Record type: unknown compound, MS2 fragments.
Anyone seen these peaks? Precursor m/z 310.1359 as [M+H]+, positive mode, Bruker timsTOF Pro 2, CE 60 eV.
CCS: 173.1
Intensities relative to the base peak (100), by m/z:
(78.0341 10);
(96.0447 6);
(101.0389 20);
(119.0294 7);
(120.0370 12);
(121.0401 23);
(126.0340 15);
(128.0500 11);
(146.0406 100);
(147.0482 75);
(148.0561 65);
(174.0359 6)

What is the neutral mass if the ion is [M+H]+? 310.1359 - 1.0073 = 309.1286 Da.
Of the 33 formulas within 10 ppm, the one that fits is C18H16FN3O (+2.9 ppm, RDBE 12).
Subformula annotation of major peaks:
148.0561 C9H7FN+, loss of C9H10N2O
147.0482 C9H6FN+, loss of C9H11N2O
146.0406 C9H5FN+, loss of C9H12N2O
126.0340 C9H4N+, loss of C9H13FN2O
121.0401 C6H5N2O+, loss of C12H12FN
Fragment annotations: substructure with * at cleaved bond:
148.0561 *c1cnc2ccc(F)cc2c1
147.0482 *c1cnc2ccc(F)cc2c1
146.0406 *c1cnc2ccc(F)cc2c1
126.0340 *c1ccc2ncc(*)cc2c1
These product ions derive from CC(C)N(C(=O)c1cnc2ccc(F)cc2c1)c1cccnc1, molecular formula C18H16FN3O.
